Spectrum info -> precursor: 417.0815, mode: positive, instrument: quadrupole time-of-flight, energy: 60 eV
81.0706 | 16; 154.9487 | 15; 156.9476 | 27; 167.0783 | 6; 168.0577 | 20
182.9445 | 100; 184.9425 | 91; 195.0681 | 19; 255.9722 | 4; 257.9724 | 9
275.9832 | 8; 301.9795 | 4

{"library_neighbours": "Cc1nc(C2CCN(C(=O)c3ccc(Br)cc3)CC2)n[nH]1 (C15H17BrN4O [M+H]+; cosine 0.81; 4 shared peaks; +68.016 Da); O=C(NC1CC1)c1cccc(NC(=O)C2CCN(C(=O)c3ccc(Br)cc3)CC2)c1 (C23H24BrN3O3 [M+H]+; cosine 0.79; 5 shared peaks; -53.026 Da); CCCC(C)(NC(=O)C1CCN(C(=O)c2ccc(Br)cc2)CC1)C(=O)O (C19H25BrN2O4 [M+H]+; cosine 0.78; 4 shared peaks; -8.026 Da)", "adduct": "[M+H]+", "neutral_mass": "416.0736", "formula": "C20H21BrN2O3", "smiles": "O=C(Nc1cccc(C(=O)NC2CCC(O)CC2)c1)c1cccc(Br)c1"}
